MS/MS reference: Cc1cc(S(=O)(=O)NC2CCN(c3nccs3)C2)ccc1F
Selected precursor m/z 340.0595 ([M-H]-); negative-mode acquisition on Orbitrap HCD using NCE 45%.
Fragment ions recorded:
63.962: 38 / 64.970: 61 / 97.994: 55 / 109.045: 110 / 113.017: 60
124.056: 57 / 173.007: 999 / 188.018: 626 / 214.034: 32 / 228.049: 289
340.059: 265
